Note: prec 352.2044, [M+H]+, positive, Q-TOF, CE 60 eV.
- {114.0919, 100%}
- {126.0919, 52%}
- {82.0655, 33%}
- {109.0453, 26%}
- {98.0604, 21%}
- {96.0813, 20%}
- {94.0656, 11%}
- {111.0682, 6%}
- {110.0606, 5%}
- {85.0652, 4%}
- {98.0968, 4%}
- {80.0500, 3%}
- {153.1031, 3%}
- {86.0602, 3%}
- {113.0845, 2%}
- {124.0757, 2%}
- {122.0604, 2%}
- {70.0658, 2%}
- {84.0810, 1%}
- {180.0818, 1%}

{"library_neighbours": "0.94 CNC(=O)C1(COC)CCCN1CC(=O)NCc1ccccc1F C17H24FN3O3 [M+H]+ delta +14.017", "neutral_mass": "351.1958", "formula": "C18H26FN3O3", "fragments": "126.0919 C7H12NO+, 114.0919 C6H12NO+, 111.0682 C6H9NO+, 109.0453 C7H6F+, 98.0604 C5H8NO+, 96.0813 C6H10N+, 94.0656 C6H8N+, 82.0655 C5H8N+", "groups": "amide; methoxy; tertiary amine; benzene ring; pyrrolidine; aryl fluoride", "name": "1-({[(2-fluorophenyl)methyl](methyl)carbamoyl}methyl)-2-(methoxymethyl)-N-methylpyrrolidine-2-carboxamide", "smiles": "CNC(=O)C1(COC)CCCN1CC(=O)N(C)Cc1ccccc1F"}
